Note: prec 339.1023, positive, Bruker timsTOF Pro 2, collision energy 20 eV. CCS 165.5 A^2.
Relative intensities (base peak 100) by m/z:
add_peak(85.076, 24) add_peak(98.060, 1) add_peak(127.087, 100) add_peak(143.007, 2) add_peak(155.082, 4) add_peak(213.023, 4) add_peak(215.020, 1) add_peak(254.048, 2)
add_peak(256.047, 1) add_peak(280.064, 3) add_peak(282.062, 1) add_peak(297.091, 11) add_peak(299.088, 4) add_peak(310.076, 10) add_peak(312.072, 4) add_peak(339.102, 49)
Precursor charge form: [M+H]+. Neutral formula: C15H16ClFN4O2. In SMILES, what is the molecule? CC(=O)N1CCC(N)(c2nc(Cc3cccc(Cl)c3F)no2)C1.
